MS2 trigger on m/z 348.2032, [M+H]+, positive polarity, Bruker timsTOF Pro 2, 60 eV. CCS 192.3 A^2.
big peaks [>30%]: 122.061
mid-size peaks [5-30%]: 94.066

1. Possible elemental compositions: C17H25N5O3 (+0.5 ppm), C17H28ClF2N3 (+5.6 ppm), C13H29N7S2 (+9.6 ppm); 23 CHNOPSFCl formulas within 10 ppm
2. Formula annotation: C17H25N5O3
3. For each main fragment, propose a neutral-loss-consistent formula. 122.061 C7H8NO+, 94.066 C6H8N+
4. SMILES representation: C(=O)(NCC1CC(c2nn(C)c(=O)n2C)CC1O)c1ccn(C)c1C
